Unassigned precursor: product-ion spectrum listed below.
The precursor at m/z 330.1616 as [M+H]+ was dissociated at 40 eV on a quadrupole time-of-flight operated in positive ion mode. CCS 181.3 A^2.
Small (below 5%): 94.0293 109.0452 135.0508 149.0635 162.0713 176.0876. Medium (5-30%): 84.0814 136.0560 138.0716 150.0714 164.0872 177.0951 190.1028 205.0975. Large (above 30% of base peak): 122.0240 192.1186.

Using [M+H]+, the arithmetic 330.1616 - 1.0073 gives 329.1543 Da for M.
Taking C18H20FN3O2 from the 40 candidates at 10 ppm (+1.1 ppm error, RDBE 10).
Annotated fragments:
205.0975 C11H13N2O2+, loss of C7H8FN
192.1186 C12H15FN+, loss of C6H6N2O2
177.0951 C11H12FN+, loss of C7H9N2O2
164.0872 C10H11FN+, loss of C8H10N2O2
136.0560 C8H7FN+, loss of C10H14N2O2
122.0240 C6H4NO2+, loss of C12H17FN2
84.0814 C5H10N+, loss of C13H11FN2O2; tetrahydropyridinium (piperidine type)
Candidate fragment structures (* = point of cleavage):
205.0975 *CCCC(C*)NC(=O)c1ccc(O)nc1
192.1186 *C1CCCN(c2ccc(F)cc2C)C1
177.0951 *c1cc(F)ccc1N1CCCC(*)C1
122.0240 *C(=O)c1ccc(O)nc1
Identified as Cc1cc(F)ccc1N1CCCC(NC(=O)c2ccc(O)nc2)C1 (molecular formula C18H20FN3O2).
